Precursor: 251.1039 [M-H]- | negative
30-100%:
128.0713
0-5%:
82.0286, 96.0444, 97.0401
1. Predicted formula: C12H16N2O4
2. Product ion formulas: 128.0713 C6H10NO2-; 97.0401 C4H5N2O-
3. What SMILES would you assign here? C1CC(C)(C(=O)O)CN1C(=O)Cc1cc(C)on1
4. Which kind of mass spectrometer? Bruker timsTOF Pro 2
5. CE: 40 eV
6. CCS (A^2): 168.1
